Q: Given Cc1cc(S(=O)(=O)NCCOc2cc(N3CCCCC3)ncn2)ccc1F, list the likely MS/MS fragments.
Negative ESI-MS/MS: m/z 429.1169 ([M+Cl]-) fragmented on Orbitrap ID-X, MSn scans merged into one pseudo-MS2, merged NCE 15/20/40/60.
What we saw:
393.1382, 9; 178.0977, 100 (C9H12N3O-); 122.0356, 5 (C5H4N3O-); 112.9847, 8; 110.0356, 3 (C4H4N3O-); 108.0815, 4; 95.0248, 2 (C4H3N2O-); 40.0190, 2 (C2H2N-)
